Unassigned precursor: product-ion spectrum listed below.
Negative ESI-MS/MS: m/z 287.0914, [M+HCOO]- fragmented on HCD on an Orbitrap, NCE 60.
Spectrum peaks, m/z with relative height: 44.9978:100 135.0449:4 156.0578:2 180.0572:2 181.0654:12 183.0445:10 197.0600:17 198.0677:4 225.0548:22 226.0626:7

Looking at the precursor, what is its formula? C16H15O5-. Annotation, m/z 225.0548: C14H9O3-. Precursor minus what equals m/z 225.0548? C2H6O2. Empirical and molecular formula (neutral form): C15H14O3. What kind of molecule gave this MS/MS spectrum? Phenylpropanoids and polyketides / Stilbenes. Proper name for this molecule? Thunalbene. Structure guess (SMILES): Oc1cc(C=Cc2cccc(O)c2)cc(OC)c1.
